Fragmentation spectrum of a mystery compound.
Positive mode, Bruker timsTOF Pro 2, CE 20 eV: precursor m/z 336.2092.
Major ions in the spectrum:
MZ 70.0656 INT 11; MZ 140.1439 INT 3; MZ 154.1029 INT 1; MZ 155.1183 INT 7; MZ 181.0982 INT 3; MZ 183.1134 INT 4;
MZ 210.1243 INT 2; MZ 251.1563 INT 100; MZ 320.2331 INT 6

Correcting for [M+H]+, the parent compound comes out at 336.2092 - 1.0073 = 335.2019 Da.
Of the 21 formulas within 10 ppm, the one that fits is C18H26FN3O2 (+3.0 ppm, RDBE 7).
Interpretation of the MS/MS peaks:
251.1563 C14H20FN2O+, loss of C4H7NO
183.1134 C9H15N2O2+, loss of C9H12FN
181.0982 C9H13N2O2+, loss of C9H14FN
155.1183 C8H15N2O+, loss of C10H12FNO
70.0656 C4H8N+, loss of C14H19FN2O2; pyrrolinium (proline/pyrrolidine immonium)
Rough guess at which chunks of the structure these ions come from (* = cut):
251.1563 *N1CCCC1C(=O)NCCCc1cccc(F)c1
183.1134 *C(=O)C1CCCN1C(=O)NC(C)C
181.0982 *C(=O)C1CCCN1C(=O)NC(C)C
155.1183 *C1CCCN1C(=O)NC(C)C
ID: CC(C)NC(=O)N1CCCC1C(=O)NCCCc1cccc(F)c1  FORMULA: C18H26FN3O2
